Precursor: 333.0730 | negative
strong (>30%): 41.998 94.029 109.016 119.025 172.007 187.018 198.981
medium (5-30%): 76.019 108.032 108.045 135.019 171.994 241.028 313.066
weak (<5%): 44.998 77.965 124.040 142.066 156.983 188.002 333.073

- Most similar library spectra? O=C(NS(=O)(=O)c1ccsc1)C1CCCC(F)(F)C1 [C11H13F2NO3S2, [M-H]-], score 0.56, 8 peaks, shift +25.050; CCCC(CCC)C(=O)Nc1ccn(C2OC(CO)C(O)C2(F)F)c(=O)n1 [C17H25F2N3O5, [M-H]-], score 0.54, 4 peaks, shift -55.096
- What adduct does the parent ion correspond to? [M-H]-
- Suggest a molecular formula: C13H16F2N2O4S
- Is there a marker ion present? 41.998 = cyanate
- Which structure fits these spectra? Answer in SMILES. COc1ccc(S(=O)(=O)NC(=O)C2CCC(F)(F)CC2)cn1
- Which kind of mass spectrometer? Orbitrap ID-X
- Which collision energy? 60% (normalized)
